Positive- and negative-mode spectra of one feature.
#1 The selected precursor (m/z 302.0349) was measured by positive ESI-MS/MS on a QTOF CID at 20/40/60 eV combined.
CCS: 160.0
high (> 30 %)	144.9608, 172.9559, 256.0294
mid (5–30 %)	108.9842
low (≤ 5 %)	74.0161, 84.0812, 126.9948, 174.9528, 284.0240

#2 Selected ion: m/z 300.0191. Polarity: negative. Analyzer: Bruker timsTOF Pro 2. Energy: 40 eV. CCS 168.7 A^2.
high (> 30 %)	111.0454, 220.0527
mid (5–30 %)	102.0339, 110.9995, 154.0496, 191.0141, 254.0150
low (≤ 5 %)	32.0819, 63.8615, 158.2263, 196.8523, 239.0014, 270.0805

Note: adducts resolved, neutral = 301.0276 from 302.0349 as [M+H]+, 301.0264 from 300.0191 as [M-H]-.
Question: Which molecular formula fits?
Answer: C13H13Cl2NO3
Question: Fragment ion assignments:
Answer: from the [M+H]+ precursor, 256.0294 C12H12Cl2NO+; 172.9559 C7H3Cl2O+; 144.9608 C6H3Cl2+; 108.9842 C6H2Cl+
Question: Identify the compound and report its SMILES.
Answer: O=C(NC1(C(=O)O)CCCC1)c1cccc(Cl)c1Cl
Question: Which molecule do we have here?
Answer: 1-(2,3-dichlorobenzamido)cyclopentane-1-carboxylic acid
